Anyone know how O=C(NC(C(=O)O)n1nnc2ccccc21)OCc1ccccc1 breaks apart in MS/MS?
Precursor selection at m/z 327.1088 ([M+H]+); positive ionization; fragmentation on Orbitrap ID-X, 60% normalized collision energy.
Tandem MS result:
+++ (above 30% of base peak): m/z 120.0551 [C6H6N3+]
++ (5-30%): m/z 65.0382; 92.0490
+ (below 5%): m/z 91.0538 [C7H7+]
